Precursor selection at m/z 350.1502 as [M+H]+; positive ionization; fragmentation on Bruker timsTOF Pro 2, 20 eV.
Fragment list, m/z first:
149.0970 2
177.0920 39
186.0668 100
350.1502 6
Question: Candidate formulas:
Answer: C20H19N3O3 (+0.8 ppm), C14H21F2N3O5 (-5.7 ppm), C11H24N7O2PS (-5.9 ppm), C13H24FN5OS2 (+6.6 ppm), C20H19F4N (-7.0 ppm); 65 CHNOPSFCl formulas within 10 ppm
Question: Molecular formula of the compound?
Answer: C20H19N3O3
Question: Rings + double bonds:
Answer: 13
Question: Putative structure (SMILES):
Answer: O=C(c1nncc2ccccc12)N1CC2(CCOCC2)C1c1ccco1
